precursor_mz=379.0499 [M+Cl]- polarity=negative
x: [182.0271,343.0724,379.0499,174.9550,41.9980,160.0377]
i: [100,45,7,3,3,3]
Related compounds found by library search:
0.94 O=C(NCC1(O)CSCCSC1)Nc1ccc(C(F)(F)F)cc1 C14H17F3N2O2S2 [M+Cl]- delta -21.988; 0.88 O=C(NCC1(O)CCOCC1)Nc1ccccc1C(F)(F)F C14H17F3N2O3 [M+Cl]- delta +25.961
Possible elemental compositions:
C15H15F3N2O2S (-0.4 ppm), C9H14F6N2O5 (-0.6 ppm), C9H18Cl2F4N4O (+3.3 ppm); 56 CHNOPSFCl formulas within 5 ppm
What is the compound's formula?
C15H15F3N2O2S
Product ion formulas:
343.0724 C15H14F3N2O2S-; 160.0377 C7H5F3N-; 41.9980 CNO-
What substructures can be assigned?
alcohol; urea; benzene ring; thiophene; trifluoromethyl
Predicted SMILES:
CC(O)(CNC(=O)Nc1cccc(C(F)(F)F)c1)c1cccs1
Instrument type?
Orbitrap ID-X
Energy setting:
20% (normalized)
